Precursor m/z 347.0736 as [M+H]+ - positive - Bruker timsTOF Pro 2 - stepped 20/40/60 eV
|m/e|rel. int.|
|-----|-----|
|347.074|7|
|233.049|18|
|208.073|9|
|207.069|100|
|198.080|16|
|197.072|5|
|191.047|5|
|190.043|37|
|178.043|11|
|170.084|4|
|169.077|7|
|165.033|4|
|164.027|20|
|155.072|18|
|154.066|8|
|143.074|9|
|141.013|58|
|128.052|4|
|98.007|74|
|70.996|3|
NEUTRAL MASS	346.0655
PRECURSOR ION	C16H16ClN4OS+
FRAGMENTS	178.043 C8H8N3S+, 170.084 C11H10N2+, 164.027 C7H6N3S+, 155.072 C11H9N+, 154.066 C11H8N+, 143.074 C10H9N+, 98.007 C4H4NS+
FORMULA	C16H15ClN4OS
RDBE	11
GROUPS	urea; benzene ring; indole; thiazole; aryl chloride
SMILES	O=C(NCc1cscn1)N1CCn2c(cc3c(Cl)cccc32)C1
NAME	9-chloro-N-[(1,3-thiazol-4-yl)methyl]-1H,2H,3H,4H-pyrazino[1,2-a]indole-2-carboxamide
